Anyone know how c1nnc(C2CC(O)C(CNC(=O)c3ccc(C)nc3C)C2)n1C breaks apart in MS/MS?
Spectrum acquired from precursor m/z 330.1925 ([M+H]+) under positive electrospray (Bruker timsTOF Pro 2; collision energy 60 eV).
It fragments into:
abundant [> 30 %]:
77.040, 106.066
less abundant [5–30 %]:
79.056, 134.061, 146.073
low abundance [≤ 5 %]:
84.057, 147.080, 148.087, 162.103
